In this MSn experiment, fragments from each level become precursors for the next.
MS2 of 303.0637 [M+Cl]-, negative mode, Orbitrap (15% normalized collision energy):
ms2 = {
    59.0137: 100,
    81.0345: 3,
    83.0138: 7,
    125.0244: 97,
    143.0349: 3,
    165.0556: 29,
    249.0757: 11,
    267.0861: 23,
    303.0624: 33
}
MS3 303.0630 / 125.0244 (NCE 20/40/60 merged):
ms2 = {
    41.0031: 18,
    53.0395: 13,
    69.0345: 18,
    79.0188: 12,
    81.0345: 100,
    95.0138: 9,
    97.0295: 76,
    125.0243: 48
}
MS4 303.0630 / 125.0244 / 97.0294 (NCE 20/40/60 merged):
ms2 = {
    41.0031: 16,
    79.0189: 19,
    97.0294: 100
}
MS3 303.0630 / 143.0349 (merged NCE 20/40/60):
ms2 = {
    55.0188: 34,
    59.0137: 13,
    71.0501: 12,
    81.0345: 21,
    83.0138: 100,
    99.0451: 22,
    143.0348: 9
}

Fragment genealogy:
C13H16ClO6-, minus C7H11ClO3 gives C6H5O3-, minus CO gives C5H5O2-
C13H16ClO6-, minus C7H9ClO2 gives C6H7O4-
From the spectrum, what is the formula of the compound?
C13H16O6
Common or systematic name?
(4R,5S)-4-hydroxy-5-[(1S,2R,3R)-1,2,3-trihydroxy-3-phenylpropyl]oxolan-2-one
Compound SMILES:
O=C1CC(O)C(C(O)C(O)C(O)c2ccccc2)O1
Natural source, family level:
Annonaceae
